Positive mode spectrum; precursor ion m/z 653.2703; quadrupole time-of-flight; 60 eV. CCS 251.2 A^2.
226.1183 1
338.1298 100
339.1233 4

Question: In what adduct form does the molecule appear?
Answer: [2M+Na]+
Question: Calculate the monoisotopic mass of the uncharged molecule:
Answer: 315.1405
Question: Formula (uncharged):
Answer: C17H21N3OS
Question: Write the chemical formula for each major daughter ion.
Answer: 338.1298 C17H21N3NaOS+
Question: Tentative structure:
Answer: CCCC(NC(=O)C(C)Sc1ncccn1)c1ccccc1
